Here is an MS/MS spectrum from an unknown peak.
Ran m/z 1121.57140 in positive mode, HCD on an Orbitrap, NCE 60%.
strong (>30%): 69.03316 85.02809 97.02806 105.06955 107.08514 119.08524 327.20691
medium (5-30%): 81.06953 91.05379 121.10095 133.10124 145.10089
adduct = [M+H]+
neutral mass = 1120.5666
precursor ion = C54H89O24+
fragments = 107.08514 C8H11+; 105.06955 C8H9+; 97.02806 C5H5O2+; 85.02809 C4H5O2+; 69.03316 C4H5O+
formula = C54H88O24
smiles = CC(=O)OC1CC(C)(C)CC2C13COC21CCC2C4(C)CCC(OC5OCC(OC6OC(CO)C(O)C(O)C6OC6OCC(O)C(O)C6O)C(O)C5OC5OC(CO)C(O)C(O)C5O)C(C)(CO)C4CCC2(C)C1(C)CC3O
